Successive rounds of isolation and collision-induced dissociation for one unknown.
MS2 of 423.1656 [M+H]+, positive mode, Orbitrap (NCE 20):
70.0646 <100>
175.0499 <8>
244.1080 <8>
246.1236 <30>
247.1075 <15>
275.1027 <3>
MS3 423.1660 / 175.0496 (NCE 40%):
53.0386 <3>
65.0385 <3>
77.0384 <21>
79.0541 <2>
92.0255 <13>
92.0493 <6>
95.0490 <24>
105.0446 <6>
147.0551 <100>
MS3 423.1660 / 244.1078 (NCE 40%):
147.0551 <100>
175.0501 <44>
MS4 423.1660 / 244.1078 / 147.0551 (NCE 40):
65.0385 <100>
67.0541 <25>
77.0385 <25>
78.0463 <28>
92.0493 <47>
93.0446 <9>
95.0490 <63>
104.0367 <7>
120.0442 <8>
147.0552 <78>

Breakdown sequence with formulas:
C22H23N4O5+, minus C13H16N2O3 gives C9H7N2O2+
C22H23N4O5+, minus C9H9NO3 gives C13H14N3O2+, minus C5H7NO gives C8H7N2O+
Give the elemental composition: C22H22N4O5
Record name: N-(2,3-dihydro-1,4-benzodioxin-6-yl)-2-[3-(4-methoxyphenyl)-1,2,4-oxadiazol-5-yl]pyrrolidine-1-carboxamide
SMILES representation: COc1ccc(-c2noc(C3CCCN3C(=O)Nc3ccc4c(c3)OCCO4)n2)cc1
